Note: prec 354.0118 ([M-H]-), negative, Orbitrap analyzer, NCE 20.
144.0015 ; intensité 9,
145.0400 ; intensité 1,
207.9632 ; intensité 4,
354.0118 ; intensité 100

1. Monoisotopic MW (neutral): 355.0194
2. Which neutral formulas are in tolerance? C12H13ClF2NO5P (+0.8 ppm), C14H11ClFN3O3S (-0.8 ppm), C12H5ClF3N7O (-1.5 ppm), C17H10ClN3O2S (+2.4 ppm), C10H12F2N3O5PS (-3.5 ppm); 70 CHNOPSFCl formulas within 5 ppm
3. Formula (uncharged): C14H11ClFN3O3S
4. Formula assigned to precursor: C14H10ClFN3O3S-
5. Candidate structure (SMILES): Cc1oc(-c2ccn[nH]2)cc1S(=O)(=O)Nc1ccc(F)c(Cl)c1
6. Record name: N-(3-CHLORO-4-FLUOROPHENYL)-2-METHYL-5-(1H-PYRAZOL-5-YL)FURAN-3-SULFONAMIDE
